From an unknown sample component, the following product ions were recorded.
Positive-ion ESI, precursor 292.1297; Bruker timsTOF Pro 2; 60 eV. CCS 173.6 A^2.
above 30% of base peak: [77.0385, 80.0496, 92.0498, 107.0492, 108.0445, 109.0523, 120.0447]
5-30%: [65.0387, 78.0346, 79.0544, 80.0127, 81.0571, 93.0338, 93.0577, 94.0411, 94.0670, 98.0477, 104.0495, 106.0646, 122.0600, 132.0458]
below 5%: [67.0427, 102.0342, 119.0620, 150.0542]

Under [M+H]+, neutral M equals 292.1297 - 1.0073 = 291.1224 Da.
Taking C14H17N3O4 from the 24 candidates at 10 ppm (+1.8 ppm error, RDBE 8).
What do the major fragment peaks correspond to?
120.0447 C7H6NO+, loss of C7H12N2O3
109.0523 C6H7NO+, loss of C8H11N2O3
108.0445 C6H6NO+, loss of C8H12N2O3
107.0492 C7H7O+, loss of C7H11N3O3
77.0385 C6H5+, loss of C8H13N3O4; phenyl
Annotated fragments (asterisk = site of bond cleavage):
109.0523 *Nc1ccc(O*)cc1
108.0445 *Nc1ccc(O*)cc1
107.0492 *COc1ccc(*)cc1
77.0385 *c1ccc(*)cc1
Taken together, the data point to CCOCC(=O)Nc1ccc(OCc2nc(C)no2)cc1 (C14H17N3O4).
Closely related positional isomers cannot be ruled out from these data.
